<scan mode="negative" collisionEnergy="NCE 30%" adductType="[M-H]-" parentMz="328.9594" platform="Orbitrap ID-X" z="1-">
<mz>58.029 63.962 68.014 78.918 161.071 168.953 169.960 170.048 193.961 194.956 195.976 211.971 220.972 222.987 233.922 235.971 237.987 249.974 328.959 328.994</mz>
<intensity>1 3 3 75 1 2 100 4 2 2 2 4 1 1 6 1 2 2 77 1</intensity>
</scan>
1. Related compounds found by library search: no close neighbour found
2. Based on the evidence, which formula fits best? C11H11BrN2O3S
3. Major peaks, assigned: 233.922 C6H5BrNO2S-; 169.960 C6H5BrN-; 78.918 Br-; 63.962 O2S-
4. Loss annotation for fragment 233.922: C5H5NO
5. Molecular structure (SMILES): Cc1noc(C)c1S(=O)(=O)Nc1ccc(Br)cc1
